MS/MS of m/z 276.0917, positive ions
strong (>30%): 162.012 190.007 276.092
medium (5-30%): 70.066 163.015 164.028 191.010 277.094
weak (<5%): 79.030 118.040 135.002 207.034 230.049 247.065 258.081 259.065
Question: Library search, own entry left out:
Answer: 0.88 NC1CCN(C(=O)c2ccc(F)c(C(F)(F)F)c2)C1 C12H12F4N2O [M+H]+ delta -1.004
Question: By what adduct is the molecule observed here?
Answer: [M+H]+
Question: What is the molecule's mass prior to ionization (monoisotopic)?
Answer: 275.0841
Question: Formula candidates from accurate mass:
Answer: C12H13N5OS (+1.2 ppm), C10H18N3O2PS (-4.8 ppm), C9H19F2NO2S2 (+6.9 ppm), C7H19FN3O3PS (-8.9 ppm), C12H10FN5O2 (+9.3 ppm); 31 CHNOPSFCl formulas within 10 ppm
Question: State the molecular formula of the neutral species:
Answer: C12H13N5OS
Question: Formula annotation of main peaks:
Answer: 190.007 C8H4N3OS+; 164.028 C7H6N3S+; 162.012 C7H4N3S+
Question: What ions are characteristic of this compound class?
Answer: 70.066 = pyrrolinium (proline/pyrrolidine immonium)
Question: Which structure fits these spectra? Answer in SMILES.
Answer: O=C(NC1CCNC1)c1cnc(-c2ncccn2)s1
Question: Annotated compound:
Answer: 2-(pyrimidin-2-yl)-N-(pyrrolidin-3-yl)-1,3-thiazole-5-carboxamide
Question: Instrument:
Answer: Bruker timsTOF Pro 2
Question: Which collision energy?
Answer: 20/40/60 eV combined
Question: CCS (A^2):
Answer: 168.5
